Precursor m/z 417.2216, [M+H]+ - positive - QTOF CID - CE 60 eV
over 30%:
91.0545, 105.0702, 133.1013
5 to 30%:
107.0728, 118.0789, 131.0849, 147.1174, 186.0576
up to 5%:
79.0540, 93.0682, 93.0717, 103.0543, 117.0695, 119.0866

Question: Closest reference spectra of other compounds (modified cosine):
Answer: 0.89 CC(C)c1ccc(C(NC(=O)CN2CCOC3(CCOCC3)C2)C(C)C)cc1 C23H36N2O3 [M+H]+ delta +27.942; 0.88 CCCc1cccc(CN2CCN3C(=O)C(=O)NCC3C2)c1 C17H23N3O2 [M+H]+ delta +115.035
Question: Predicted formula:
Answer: C23H32N2O3S
Question: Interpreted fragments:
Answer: 133.1013 C10H13+; 105.0702 C8H9+; 91.0545 C7H7+
Question: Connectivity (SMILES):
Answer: Cc1ccc(S(C)(=O)=O)cc1NC(=O)CNC(c1ccc(C(C)C)cc1)C(C)C
